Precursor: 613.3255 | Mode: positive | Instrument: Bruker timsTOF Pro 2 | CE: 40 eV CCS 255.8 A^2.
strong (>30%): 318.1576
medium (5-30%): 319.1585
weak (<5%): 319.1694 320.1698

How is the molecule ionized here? [2M+Na]+
Which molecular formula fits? C18H21N3O
Composition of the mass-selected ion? C36H42N6NaO2+
